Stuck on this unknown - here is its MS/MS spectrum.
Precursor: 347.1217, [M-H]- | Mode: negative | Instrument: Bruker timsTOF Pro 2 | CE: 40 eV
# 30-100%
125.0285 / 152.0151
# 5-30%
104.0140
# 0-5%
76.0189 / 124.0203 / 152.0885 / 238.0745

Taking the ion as [M-H]-, the neutral mass is 347.1217 + 1.0073 = 348.1290 Da.
Formula: C18H18F2N2O3, +1.2 ppm, RDBE 10 (one of 84 candidates at 10 ppm).
Diagnostic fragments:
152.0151 C7H3FNO2-, loss of C11H14FNO
125.0285 C6H4FNO-, loss of C12H13FNO2
124.0203 C6H3FNO-, loss of C12H14FNO2
104.0140 C6H2NO-, loss of C12H15F2NO2
Portions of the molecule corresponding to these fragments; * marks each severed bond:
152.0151 *Oc1ccc(NC(*)=O)cc1F
125.0285 *Nc1ccc(O*)c(F)c1
124.0203 *Nc1ccc(O*)c(F)c1
Candidate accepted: CC(=O)NC(C)C(=O)Nc1ccc(OCc2cccc(F)c2)c(F)c1, C18H18F2N2O3.
